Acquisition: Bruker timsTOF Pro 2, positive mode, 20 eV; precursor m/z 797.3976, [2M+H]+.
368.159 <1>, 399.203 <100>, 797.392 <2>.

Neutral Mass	398.1954
Formula	C21H26N4O4
Rdbe	11
Smiles	CNC(=O)C1CCCN1C(=O)c1ccc(-n2nc(C)c(CCC(=O)O)c2C)cc1
